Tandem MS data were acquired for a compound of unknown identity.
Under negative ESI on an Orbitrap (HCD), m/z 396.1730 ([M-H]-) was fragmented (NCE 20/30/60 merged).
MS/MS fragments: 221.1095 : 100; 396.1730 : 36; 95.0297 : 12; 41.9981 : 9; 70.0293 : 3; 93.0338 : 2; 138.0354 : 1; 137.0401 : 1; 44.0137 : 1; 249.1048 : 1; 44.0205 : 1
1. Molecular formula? C22H24FN3O3
2. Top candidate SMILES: O=C(NC1CCN(C(=O)C2NCCOc3ccccc32)CC1)c1ccc(F)cc1
